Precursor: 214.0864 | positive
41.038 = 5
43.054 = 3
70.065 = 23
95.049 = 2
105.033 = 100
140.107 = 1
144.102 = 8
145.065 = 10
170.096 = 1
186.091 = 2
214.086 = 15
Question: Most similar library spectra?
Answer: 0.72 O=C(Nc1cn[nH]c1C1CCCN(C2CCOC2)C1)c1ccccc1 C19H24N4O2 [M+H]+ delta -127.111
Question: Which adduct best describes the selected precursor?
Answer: [M+H-H2O]+
Question: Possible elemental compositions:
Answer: C13H13NO3 (+0.6 ppm), C11H15F2NS (+1.6 ppm), C6H13N7OS (-2.3 ppm), C10H14FNO4 (-4.3 ppm), C8H14ClN5O (+4.3 ppm); 7 CHNOPSFCl formulas within 5 ppm
Question: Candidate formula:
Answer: C13H13NO3
Question: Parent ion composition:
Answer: C13H12NO2+
Question: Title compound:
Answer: 2-benzoyl-2-azabicyclo[2.1.1]hexane-1-carboxylic acid
Question: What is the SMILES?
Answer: O=C(c1ccccc1)N1CC2CC1(C(=O)O)C2
Question: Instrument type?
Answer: Orbitrap ID-X
Question: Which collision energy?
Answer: NCE 30
